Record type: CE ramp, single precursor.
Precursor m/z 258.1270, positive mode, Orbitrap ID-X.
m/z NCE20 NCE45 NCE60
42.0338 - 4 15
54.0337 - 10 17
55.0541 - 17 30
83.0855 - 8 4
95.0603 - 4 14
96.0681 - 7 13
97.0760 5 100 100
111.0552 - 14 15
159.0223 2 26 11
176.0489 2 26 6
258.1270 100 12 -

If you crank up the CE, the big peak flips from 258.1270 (C11H20N3O2S+) to 97.0760 (C5H9N2+).
Q: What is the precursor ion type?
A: [M+H]+
Q: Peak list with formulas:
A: 176.0489 C5H10N3O2S+, 159.0223 C5H7N2O2S+, 97.0760 C5H9N2+, 96.0681 C5H8N2+, 95.0603 C5H7N2+, 55.0541 C4H7+, 54.0337 C3H4N+, 42.0338 C2H4N+
Q: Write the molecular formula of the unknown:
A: C11H19N3O2S
Q: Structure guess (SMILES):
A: Cc1n[nH]c(C)c1S(=O)(=O)NCC1CCCC1
